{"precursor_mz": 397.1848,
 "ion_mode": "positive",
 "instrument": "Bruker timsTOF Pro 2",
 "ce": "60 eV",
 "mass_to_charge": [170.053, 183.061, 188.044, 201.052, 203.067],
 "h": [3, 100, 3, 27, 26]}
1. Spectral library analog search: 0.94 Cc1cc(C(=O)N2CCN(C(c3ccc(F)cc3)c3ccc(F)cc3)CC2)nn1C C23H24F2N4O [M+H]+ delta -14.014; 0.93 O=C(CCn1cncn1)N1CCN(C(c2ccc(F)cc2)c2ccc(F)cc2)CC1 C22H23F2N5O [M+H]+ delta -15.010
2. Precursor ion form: [M+H]+
3. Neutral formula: C22H22F2N4O
4. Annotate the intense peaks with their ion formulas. 203.067 C13H9F2+; 201.052 C13H7F2+
5. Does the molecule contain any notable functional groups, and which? tertiary amine, benzene ring, piperazine, aryl fluoride
6. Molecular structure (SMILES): Fc1ccc(C(c2ccc(F)cc2)N2CCN(c3nnc(C4CC4)o3)CC2)cc1
